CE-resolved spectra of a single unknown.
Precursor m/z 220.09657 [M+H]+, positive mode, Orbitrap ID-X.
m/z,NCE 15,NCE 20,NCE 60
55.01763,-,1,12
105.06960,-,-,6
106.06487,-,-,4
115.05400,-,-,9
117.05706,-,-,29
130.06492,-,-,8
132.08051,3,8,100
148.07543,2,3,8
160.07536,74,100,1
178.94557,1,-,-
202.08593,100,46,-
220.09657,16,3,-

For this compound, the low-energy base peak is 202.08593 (C12H12NO2+) and the high-energy base peak is 132.08051 (C9H10N+).
Interpreted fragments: 202.08593 C12H12NO2+, 160.07536 C10H10NO+, 132.08051 C9H10N+, 117.05706 C8H7N+, 55.01763 C3H3O+. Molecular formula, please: C12H13NO3. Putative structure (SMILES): C1(=O)CCc2ccccc2N1CCC(=O)O.
